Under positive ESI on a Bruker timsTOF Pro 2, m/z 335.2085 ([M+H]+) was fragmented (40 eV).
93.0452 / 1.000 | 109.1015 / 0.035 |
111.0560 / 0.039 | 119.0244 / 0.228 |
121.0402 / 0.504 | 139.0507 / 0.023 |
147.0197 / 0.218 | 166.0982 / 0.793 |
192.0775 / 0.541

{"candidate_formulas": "C17H26N4O3 (+2.2 ppm), C16H31ClN2O3 (-3.3 ppm), C10H23FN10O2 (+6.8 ppm); 20 CHNOPSFCl formulas within 10 ppm", "formula": "C17H26N4O3", "rdbe": "7", "smiles": "CN(C)C(=O)c1cc(NC(=O)NC2CC(C)(C)OC2(C)C)ccn1", "name": "N,N-dimethyl-4-{[(2,2,5,5-tetramethyloxolan-3-yl)carbamoyl]amino}pyridine-2-carboxamide"}
